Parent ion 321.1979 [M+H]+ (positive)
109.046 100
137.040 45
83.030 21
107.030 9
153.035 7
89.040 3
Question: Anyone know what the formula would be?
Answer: C18H25FN2O2
Question: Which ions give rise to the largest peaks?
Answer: 137.040 C8H6FO+, 109.046 C7H6F+, 107.030 C7H4F+
Question: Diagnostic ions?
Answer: 109.046 = fluorobenzyl
Question: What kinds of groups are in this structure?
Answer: amide, secondary amine, benzene ring, pyrrolidine, aryl fluoride
Question: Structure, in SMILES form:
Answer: CNCC1CCN(C(=O)c2ccc(F)c(COCC3CC3)c2)C1
Question: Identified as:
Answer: [(1-{3-[(cyclopropylmethoxy)methyl]-4-fluorobenzoyl}pyrrolidin-3-yl)methyl](methyl)amine
Question: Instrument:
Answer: Bruker timsTOF Pro 2
Question: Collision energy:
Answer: 60 eV
Question: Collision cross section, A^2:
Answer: 183.7
